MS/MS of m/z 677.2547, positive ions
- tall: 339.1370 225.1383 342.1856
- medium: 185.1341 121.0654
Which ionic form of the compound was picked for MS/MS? [2M+H]+. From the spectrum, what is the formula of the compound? C17H17F3N2O2. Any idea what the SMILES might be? c12nc(O)cc(C(=O)N3CCC(C(F)F)CC3)c1cc(C)cc2F. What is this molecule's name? 4-[4-(difluoromethyl)piperidine-1-carbonyl]-8-fluoro-6-methylquinolin-2-ol. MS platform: Bruker timsTOF Pro 2. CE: 60 eV. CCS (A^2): 249.3.
